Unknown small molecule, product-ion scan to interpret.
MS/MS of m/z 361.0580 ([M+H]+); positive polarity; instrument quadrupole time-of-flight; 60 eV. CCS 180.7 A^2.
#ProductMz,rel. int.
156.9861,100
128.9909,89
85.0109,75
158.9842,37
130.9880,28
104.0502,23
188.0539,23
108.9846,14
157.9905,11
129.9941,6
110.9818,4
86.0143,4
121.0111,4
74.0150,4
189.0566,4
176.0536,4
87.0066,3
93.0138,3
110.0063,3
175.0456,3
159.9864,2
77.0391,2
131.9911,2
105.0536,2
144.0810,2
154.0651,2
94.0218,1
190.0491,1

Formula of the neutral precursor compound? C18H14ClFN2OS. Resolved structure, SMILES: O=C(NCCc1csc(-c2ccccc2)n1)c1cccc(Cl)c1F.
